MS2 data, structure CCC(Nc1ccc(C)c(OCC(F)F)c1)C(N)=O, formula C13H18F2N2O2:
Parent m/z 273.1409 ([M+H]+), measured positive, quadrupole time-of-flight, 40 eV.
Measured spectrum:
30-100%: 148.0762	163.0995	228.1200
5-30%: 120.0812	121.0622	132.0811	147.1048	186.0744	187.0804	198.0729	212.0889	213.0966
0-5%: 104.0501	134.0603	134.0972	135.1046	146.0970	162.0915	172.0695	200.0888
